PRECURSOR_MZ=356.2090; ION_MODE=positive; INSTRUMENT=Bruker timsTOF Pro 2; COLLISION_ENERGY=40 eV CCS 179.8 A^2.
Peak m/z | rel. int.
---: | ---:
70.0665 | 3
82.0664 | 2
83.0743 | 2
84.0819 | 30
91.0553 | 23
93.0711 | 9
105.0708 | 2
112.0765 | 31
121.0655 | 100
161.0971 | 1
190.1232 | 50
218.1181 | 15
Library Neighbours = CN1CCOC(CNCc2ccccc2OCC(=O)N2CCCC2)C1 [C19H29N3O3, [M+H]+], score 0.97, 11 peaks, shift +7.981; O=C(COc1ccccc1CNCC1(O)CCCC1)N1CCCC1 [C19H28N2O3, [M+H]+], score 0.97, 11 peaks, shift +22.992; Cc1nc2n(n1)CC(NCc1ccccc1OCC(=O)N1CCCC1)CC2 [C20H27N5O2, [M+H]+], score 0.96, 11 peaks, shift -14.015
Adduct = [M+H]+
Neutral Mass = 355.2008
Formula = C19H25N5O2
Fragments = 190.1232 C12H16NO+, 121.0655 C8H9O+, 112.0765 C6H10NO+, 91.0553 C7H7+, 84.0819 C5H10N+
Diagnostic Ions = 91.0553 = benzyl/tropylium; 70.0665 = pyrrolinium (proline/pyrrolidine immonium)
Smiles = O=C(COc1ccccc1CNC1CCc2ncnn2C1)N1CCCC1
